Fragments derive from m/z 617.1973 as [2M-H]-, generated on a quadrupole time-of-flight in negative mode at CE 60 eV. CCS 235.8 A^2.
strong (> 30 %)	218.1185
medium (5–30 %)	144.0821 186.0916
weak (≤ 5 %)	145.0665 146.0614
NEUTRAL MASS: 309.1035
FORMULA: C15H19NO4S
PRECURSOR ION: C30H37N2O8S2-
FRAGMENTS: 218.1185 C13H16NO2-, 186.0916 C12H12NO-, 145.0665 C10H9O-, 144.0821 C10H10N-
RDBE: 7
SMILES: COc1ccccc1CCC(=O)NC1(C(=O)O)CCSC1
